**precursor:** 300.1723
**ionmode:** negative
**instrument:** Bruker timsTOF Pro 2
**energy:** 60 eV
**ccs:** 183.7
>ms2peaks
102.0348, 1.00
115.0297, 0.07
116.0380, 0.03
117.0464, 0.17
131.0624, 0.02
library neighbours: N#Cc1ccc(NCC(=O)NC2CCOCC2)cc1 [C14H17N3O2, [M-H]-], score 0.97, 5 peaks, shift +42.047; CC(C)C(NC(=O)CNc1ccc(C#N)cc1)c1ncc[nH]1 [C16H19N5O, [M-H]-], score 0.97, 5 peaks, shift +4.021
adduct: [M-H]-
formula: C17H23N3O2
precursor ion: C17H22N3O2-
fragments: 117.0464 C7H5N2-; 116.0380 C7H4N2-; 115.0297 C7H3N2-; 102.0348 C7H4N-
smiles: CC1CC(CNC(=O)CNc2ccc(C#N)cc2)CC(C)O1
